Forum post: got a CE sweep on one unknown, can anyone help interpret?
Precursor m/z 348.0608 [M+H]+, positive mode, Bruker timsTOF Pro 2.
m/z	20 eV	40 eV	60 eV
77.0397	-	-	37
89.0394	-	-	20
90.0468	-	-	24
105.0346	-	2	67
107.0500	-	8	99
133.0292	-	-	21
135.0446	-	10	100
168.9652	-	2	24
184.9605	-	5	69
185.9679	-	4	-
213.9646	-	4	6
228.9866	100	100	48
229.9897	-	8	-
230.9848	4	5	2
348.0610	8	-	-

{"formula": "C14H19BrFNO3", "name": "[(2S,4S)-1-[(2-bromo-3,4-dimethoxyphenyl)methyl]-4-fluoropyrrolidin-2-yl]methanol", "smiles": "COc1ccc(CN2CC(F)CC2CO)c(Br)c1OC"}
